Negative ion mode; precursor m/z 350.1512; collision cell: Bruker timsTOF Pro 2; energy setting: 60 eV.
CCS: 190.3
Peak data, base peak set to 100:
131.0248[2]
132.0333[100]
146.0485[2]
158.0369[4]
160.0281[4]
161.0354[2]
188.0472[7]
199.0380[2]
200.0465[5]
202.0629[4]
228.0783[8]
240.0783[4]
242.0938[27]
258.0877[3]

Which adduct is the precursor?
[M-H]-
What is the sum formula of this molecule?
C20H21N3O3
Detected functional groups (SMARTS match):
amide; alcohol; benzene ring; pyrrolidine; imidazole
What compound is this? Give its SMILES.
O=C(c1ccc2[nH]c(=O)[nH]c2c1)N1CCCC1(CO)Cc1ccccc1
Annotated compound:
5-[2-benzyl-2-(hydroxymethyl)pyrrolidine-1-carbonyl]-2,3-dihydro-1H-1,3-benzodiazol-2-one
